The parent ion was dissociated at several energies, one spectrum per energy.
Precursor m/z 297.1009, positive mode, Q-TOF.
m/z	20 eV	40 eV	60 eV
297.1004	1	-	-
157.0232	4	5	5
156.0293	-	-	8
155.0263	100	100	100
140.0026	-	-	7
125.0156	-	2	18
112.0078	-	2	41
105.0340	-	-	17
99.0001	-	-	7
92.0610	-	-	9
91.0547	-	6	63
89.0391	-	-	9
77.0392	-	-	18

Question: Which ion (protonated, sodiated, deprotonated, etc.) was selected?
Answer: [M+H]+
Question: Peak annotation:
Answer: 155.0263 C8H8ClO+, 125.0156 C7H6Cl+, 112.0078 C6H5Cl+, 105.0340 C7H5O+, 91.0547 C7H7+, 77.0392 C6H5+
Question: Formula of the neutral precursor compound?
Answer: C14H17ClN2O3
Question: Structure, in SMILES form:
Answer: COc1ccc(CN2CC3(C2)CN(C)C(=O)O3)c(Cl)c1
Question: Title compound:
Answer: 2-[(2-chloro-4-methoxyphenyl)methyl]-7-methyl-5-oxa-2,7-diazaspiro[3.4]octan-6-one
